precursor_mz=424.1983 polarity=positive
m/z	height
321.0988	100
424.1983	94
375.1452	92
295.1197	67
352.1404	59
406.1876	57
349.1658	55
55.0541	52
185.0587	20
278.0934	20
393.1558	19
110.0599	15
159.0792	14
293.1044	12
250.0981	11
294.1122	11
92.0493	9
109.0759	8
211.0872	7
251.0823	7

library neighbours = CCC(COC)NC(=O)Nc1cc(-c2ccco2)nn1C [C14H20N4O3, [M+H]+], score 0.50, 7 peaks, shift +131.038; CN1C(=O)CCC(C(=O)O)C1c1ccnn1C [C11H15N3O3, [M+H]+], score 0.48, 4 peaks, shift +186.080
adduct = [M+H]+
candidate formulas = C13H27FN9O4P (+0.6 ppm), C22H25N5O4 (+0.9 ppm), C20H27F2N5OS (+1.4 ppm), C16H31Cl2N7O2 (-1.4 ppm), C19H26FN5O5 (-1.8 ppm); 59 CHNOPSFCl formulas within 5 ppm
formula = C22H25N5O4
fragments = 375.1452 C21H19N4O3+; 321.0988 C17H13N4O3+; 295.1197 C16H15N4O2+
groups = alcohol; urea; pyridine
smiles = CNC(=O)Nc1cc(Oc2cncc(C)c2)c(-c2ccc(OCC(C)(C)O)nc2)cn1
instrument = Orbitrap ID-X
collision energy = stepped or merged NCE 20/30/60
